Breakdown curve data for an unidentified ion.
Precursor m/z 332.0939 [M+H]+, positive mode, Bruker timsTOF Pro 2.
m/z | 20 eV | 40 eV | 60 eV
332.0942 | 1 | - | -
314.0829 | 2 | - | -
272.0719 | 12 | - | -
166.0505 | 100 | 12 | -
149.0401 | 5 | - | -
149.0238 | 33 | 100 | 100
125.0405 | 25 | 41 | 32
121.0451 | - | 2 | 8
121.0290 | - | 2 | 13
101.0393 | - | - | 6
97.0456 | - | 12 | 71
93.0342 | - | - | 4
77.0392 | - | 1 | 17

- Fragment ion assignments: 272.0719 C15H11FNO3+, 149.0238 C8H5O3+, 97.0456 C6H6F+
- Top-ranked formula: C17H14FNO5
- Candidate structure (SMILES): C(C(=O)O)C(NC(=O)c1cccc2c1OCO2)c1ccc(F)cc1
